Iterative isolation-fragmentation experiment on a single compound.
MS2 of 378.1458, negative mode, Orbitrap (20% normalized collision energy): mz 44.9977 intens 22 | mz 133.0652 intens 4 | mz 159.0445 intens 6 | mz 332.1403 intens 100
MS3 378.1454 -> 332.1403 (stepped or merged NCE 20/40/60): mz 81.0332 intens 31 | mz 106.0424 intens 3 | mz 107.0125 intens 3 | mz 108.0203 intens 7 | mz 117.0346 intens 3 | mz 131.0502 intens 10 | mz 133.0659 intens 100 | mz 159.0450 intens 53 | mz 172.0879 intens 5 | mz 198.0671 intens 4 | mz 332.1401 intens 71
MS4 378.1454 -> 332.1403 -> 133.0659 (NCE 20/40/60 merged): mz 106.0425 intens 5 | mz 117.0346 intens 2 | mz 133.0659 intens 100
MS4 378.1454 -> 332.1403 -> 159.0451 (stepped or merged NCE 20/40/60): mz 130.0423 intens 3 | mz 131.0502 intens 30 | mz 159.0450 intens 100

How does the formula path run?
C21H20N3O4- -(CH2O2)-> C20H18N3O2- -(C11H9N3O)-> C9H9O-
C21H20N3O4- -(CH2O2)-> C20H18N3O2- -(C10H11N3)-> C10H7O2-
{"adduct": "[M+HCOO]-", "formula": "C20H19N3O2", "smiles": "O=C(Nc1cnn(Cc2ccccc2)c1)C1CCOc2ccccc21"}
